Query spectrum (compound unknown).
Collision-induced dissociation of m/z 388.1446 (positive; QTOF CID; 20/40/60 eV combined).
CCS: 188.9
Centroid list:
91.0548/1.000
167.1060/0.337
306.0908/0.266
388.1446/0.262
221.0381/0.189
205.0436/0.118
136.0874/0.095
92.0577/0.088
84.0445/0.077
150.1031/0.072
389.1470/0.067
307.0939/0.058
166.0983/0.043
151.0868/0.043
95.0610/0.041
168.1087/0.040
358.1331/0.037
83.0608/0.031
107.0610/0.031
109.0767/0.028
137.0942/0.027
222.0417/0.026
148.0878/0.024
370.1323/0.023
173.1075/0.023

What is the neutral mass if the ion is [M+H]+? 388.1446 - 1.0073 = 387.1373 Da.
formula_candidates=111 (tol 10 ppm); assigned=C18H21N5O3S; error=+2.1 ppm; rdbe=11
So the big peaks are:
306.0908 C14H16N3O3S+, loss of C4H6N2
221.0381 C10H9N2O2S+, loss of C8H13N3O
205.0436 C10H9N2OS+, loss of C8H13N3O2
150.1031 C8H12N3+, loss of C10H10N2O3S
136.0874 C7H10N3+, loss of C11H12N2O3S
91.0548 C7H7+, loss of C11H15N5O3S; benzyl/tropylium
84.0445 C4H6NO+, loss of C14H16N4O2S
Annotation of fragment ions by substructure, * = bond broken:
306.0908 *C1OCCC1NS(=O)(=O)c1cnn(Cc2ccccc2)c1
221.0381 *S(=O)(=O)c1cnn(Cc2ccccc2)c1
91.0548 *Cc1ccccc1
84.0445 *NC1CCOC1*
Formula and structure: C18H21N5O3S; Cn1cc(C2OCCC2NS(=O)(=O)c2cnn(Cc3ccccc3)c2)cn1
